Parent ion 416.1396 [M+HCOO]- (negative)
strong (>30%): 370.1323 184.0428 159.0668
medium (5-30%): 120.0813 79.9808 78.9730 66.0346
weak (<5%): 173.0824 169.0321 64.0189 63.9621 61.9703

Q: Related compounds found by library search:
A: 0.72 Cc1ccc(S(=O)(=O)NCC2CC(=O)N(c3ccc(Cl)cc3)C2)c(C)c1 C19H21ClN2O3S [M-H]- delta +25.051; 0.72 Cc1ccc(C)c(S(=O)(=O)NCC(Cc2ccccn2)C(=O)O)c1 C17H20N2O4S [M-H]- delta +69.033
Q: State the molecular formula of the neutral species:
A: C18H21N5O2S
Q: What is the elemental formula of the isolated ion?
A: C19H22N5O4S-
Q: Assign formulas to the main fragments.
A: 79.9808 H2NO2S-, 78.9730 HNO2S-, 66.0346 C4H4N-
Q: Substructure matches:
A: sulfonamide; benzene ring
Q: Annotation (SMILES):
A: S(=O)(=O)(NCCNc1ccc(-n2cccc2)nn1)c1cc(C)ccc1C
Q: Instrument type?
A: Orbitrap ID-X, MSn scans merged into one pseudo-MS2
Q: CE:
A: NCE 15/20/40/60 merged
